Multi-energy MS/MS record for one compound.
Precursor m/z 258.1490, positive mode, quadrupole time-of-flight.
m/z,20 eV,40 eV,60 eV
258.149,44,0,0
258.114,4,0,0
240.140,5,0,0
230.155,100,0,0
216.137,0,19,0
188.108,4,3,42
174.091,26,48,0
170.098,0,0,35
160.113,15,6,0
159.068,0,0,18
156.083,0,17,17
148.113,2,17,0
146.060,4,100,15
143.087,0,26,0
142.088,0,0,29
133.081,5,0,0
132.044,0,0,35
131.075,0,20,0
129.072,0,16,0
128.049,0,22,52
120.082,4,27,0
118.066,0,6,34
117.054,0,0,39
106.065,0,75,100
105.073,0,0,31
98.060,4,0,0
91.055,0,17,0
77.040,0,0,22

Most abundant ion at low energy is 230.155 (C15H20NO+); at high energy it is 106.065 (C7H8N+).
So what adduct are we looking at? [M+H-CH3OH]+. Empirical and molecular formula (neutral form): C17H23NO3. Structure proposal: COC(=O)CCCCC(=O)N1CCC(C)c2ccccc21.
